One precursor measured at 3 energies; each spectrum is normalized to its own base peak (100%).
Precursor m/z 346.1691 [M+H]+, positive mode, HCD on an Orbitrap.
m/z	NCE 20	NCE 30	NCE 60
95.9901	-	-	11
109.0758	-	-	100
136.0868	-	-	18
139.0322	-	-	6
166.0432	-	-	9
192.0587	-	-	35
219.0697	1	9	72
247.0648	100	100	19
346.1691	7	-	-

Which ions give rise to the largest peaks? 247.0648 C11H11N4OS+, 219.0697 C10H11N4S+, 192.0587 C9H10N3S+, 95.9901 C4H2NS+. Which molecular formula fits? C17H23N5OS. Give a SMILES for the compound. c1c(C)nn(-c2cc(SCC(=O)NC3CCCCC3)ncn2)c1C.
